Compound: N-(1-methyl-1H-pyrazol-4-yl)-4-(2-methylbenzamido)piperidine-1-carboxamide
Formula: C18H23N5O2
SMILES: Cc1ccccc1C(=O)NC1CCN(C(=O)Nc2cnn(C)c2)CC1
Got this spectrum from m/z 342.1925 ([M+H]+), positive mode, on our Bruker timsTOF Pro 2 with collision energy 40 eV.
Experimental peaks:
91.055 = 35 = C7H7+
119.050 = 100 = C8H7O+
124.051 = 5 = C5H6N3O+
